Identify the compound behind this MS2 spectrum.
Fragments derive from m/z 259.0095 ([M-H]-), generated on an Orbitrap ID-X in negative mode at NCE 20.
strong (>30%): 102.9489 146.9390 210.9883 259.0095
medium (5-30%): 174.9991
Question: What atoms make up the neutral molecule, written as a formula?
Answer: C9H13BrN2O2
Question: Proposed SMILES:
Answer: Cc1nc(NC(CO)CO)ccc1Br
